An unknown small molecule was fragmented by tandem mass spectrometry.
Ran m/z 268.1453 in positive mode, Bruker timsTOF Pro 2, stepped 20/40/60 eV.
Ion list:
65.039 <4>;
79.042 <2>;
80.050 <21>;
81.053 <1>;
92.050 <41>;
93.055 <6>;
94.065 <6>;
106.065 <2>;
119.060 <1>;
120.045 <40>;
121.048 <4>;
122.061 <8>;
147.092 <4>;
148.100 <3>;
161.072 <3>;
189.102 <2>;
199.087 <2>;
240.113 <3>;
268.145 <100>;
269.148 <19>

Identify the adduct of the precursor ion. [M+H]+. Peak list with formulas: 120.045 C7H6NO+; 92.050 C6H6N+; 80.050 C5H6N+. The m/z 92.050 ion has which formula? C6H6N+. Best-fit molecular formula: C16H17N3O. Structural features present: amide; pyridine; pyrrolidine. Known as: 2-methyl-5-[2-(pyridin-4-yl)pyrrolidine-1-carbonyl]pyridine. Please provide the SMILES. Cc1ccc(C(=O)N2CCCC2c2ccncc2)cn1.
